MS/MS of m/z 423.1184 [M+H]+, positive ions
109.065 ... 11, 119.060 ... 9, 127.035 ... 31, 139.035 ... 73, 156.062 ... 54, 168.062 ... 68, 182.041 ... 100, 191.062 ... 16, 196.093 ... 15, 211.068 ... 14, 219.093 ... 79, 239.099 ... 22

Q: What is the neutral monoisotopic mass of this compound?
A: 422.1112
Q: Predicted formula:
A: C20H20F2N2O4S
Q: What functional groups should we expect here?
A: imide, sulfone, urea, benzene ring, aryl fluoride
Q: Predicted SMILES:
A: Cc1ccc(S(=O)(=O)CCCN2C(=O)NC(C)(c3ccc(F)cc3F)C2=O)cc1
Q: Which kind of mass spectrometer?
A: Orbitrap ID-X
Q: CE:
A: NCE 60
